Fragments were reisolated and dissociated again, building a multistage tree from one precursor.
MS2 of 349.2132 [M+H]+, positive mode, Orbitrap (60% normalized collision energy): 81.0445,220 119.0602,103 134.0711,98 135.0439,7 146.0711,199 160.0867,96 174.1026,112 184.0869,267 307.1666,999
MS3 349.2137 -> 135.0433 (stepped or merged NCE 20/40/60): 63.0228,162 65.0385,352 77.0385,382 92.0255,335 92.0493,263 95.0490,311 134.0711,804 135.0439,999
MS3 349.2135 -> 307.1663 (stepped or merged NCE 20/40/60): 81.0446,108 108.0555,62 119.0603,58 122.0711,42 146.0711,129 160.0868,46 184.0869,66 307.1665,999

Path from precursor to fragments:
C20H25N6+ -(C3H6)-> C17H19N6+
formula: C20H24N6
smiles: CC(C)n1c(N2CC3CN(c4ccncn4)CC3C2)nc2ccccc21
